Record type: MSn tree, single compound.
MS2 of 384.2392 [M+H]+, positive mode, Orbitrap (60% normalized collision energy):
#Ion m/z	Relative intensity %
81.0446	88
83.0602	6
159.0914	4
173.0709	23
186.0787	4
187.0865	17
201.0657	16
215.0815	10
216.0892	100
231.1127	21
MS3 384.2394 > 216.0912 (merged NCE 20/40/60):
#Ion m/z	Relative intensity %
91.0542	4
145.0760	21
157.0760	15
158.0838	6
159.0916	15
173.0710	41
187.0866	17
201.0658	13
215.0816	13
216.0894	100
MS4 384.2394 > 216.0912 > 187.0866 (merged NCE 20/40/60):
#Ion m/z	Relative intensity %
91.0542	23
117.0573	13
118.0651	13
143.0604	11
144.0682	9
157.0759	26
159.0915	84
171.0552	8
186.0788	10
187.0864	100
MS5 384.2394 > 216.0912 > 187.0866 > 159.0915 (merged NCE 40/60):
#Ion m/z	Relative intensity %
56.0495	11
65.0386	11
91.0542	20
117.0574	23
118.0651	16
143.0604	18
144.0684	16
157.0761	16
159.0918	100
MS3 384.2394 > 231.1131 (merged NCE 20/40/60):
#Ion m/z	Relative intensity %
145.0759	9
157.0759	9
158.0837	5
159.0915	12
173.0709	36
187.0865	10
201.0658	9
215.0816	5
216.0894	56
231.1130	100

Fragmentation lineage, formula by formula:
C21H30N5O2+ -(C8H15N3)-> C13H15N2O2+
formula: C21H29N5O2
smiles: COc1cc(OC)cc(C(NCc2cnn(C(C)(C)C)c2)c2nccn2C)c1
